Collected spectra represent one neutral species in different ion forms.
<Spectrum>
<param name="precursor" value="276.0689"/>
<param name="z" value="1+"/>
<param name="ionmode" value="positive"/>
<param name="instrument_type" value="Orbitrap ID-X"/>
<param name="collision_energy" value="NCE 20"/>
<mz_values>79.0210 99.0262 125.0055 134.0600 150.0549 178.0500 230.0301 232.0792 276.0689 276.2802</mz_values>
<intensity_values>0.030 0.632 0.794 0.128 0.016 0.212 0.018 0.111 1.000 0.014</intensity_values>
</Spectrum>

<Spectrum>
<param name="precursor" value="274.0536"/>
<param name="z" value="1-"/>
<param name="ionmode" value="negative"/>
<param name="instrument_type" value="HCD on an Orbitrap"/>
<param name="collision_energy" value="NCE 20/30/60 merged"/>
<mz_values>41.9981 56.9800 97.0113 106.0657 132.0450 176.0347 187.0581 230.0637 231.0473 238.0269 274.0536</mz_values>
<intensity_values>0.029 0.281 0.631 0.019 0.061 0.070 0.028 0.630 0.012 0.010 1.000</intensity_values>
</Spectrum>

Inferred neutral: 275.0616 from 276.0689 as [M+H]+, 275.0609 from 274.0536 as [M-H]-
{"formula": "C14H13NO3S", "fragments": "from the [M+H]+ precursor, 232.0792 C13H14NOS+, 178.0500 C9H8NO3+, 134.0600 C8H8NO+, 125.0055 C6H5OS+, 99.0262 C5H7S+", "smiles": "Cc1cc(NC(=O)c2cscc2C)ccc1C(=O)O"}
